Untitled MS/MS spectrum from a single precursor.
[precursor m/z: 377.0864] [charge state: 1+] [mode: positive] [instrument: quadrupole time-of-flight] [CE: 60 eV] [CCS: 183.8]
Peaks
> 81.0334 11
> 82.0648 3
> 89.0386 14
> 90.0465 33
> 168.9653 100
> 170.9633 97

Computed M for [M+H]+: 377.0864 - 1.0073 = 376.0791
Elemental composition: C18H21BrN2O2, +1.3 ppm, RDBE 9.
The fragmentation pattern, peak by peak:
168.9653 C7H6Br+, loss of C11H16N2O2
90.0465 C7H6+, loss of C11H16BrN2O2
89.0386 C7H5+, loss of C11H17BrN2O2
81.0334 C5H5O+, loss of C13H17BrN2O
Substructures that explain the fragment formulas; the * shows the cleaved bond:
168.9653 *Cc1ccc(Br)cc1
90.0465 *Cc1ccc(*)cc1
89.0386 *Cc1ccc(*)cc1
81.0334 *Cc1ccco1
This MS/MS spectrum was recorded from O=C(NCc1ccco1)C1CCN(Cc2ccc(Br)cc2)CC1, which has the formula C18H21BrN2O2.
